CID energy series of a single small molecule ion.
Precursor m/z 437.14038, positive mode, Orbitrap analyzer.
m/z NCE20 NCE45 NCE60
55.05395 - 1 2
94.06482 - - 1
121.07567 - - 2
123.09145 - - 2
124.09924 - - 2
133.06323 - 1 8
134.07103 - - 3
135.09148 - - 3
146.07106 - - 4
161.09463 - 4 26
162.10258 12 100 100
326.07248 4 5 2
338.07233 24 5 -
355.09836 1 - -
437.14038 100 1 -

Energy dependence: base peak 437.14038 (C20H26ClN4O3S+) at low CE -> 162.10258 (C9H12N3+) at high CE.
Adduct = [M+H]+
Fragments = 338.07233 C15H17ClN3O2S+; 162.10258 C9H12N3+; 161.09463 C9H11N3+
Formula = C20H25ClN4O3S
Smiles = CCn1c(CNC(=O)C2CCC2)nc2c1CN(S(=O)(=O)c1ccc(Cl)cc1)CC2
